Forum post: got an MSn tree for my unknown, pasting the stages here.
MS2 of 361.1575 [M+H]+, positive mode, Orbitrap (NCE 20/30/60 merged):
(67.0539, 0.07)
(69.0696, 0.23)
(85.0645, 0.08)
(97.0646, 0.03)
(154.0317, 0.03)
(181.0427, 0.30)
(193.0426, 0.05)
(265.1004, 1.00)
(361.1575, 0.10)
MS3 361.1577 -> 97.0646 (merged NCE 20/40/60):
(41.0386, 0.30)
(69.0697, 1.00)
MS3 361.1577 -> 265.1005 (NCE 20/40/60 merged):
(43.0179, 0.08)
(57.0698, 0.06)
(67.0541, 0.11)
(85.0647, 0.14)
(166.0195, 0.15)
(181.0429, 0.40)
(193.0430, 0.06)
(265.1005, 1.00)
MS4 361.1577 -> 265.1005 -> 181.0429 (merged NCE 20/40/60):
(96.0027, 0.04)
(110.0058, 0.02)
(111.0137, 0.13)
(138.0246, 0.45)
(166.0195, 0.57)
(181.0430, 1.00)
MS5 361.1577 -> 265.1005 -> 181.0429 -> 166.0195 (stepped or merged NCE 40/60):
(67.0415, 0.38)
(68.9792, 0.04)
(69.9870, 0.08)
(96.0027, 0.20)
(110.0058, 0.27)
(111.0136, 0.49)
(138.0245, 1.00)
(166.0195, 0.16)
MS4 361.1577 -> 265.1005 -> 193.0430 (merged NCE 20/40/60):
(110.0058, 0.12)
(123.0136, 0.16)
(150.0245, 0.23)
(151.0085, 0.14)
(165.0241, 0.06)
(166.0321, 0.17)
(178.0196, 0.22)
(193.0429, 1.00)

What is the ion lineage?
C19H25N2O3S+ -(C13H16N2O2S)-> C6H9O+
C19H25N2O3S+ -(C6H8O)-> C13H17N2O2S+ -(C5H8O)-> C8H9N2OS+ -(CH3)-> C7H6N2OS+
C19H25N2O3S+ -(C6H8O)-> C13H17N2O2S+ -(C4H8O)-> C9H9N2OS+
1. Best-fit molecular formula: C19H24N2O3S
2. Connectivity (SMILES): COc1ccc2sc(N(CC3CCCO3)C(=O)C3CCCC3)nc2c1
